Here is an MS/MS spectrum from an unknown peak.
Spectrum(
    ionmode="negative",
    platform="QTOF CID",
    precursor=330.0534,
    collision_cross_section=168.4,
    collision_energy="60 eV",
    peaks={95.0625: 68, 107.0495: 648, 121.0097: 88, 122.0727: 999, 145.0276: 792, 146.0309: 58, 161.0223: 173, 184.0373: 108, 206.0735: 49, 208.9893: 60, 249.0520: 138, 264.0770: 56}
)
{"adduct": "[M-H]-", "neutral_mass": "331.0602", "precursor_ion": "C13H11F3N3O2S-", "formula": "C13H12F3N3O2S", "rdbe": "8", "name": "N-(2-ethylpyrimidin-5-yl)-3-(trifluoromethyl)benzene-1-sulfonamide", "smiles": "CCc1ncc(NS(=O)(=O)c2cccc(C(F)(F)F)c2)cn1"}
